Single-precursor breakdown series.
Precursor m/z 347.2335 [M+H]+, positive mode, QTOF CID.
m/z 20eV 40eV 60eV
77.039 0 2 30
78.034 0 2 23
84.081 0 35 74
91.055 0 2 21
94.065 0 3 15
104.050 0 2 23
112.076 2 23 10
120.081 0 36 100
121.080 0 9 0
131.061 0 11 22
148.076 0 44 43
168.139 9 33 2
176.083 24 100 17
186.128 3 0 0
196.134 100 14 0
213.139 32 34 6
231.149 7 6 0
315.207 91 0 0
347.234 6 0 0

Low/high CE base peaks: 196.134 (C11H18NO2+) / 120.081 (C8H10N+).
Interpreted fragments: 315.207 C19H27N2O2+; 213.139 C14H17N2+; 196.134 C11H18NO2+; 176.083 C11H12O2+; 168.139 C10H18NO+; 148.076 C9H10NO+; 120.081 C8H10N+; 112.076 C6H10NO+. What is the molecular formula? C20H30N2O3. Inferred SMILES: COC(C)c1cccc(NC(=O)C2CCCN(C(=O)C(C)(C)C)C2)c1.
